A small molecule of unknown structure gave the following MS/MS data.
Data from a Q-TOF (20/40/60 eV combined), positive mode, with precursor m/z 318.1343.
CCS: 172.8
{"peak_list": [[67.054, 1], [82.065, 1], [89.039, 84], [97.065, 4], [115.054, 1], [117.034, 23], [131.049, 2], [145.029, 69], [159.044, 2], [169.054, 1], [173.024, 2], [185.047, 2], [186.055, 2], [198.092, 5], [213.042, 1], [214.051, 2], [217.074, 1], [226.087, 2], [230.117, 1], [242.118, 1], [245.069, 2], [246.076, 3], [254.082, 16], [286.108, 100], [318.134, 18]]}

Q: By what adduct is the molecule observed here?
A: [M+H]+
Q: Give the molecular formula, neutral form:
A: C17H19NO5
Q: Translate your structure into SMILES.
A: COCC1CC(OC)CN1C(=O)c1cc2ccccc2c(=O)o1
